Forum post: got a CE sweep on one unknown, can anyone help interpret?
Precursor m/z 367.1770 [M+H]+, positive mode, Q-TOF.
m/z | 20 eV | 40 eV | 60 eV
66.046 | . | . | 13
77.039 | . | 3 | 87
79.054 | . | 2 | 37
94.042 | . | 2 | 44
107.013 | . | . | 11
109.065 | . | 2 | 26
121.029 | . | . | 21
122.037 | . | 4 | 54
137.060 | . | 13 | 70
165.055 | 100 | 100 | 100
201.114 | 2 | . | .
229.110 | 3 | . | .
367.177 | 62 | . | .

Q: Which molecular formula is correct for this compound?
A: C20H22N4O3
Q: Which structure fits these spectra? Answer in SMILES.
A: COc1ccc(C(=O)N2CCC(c3nnc4ccccn34)CC2)cc1OC
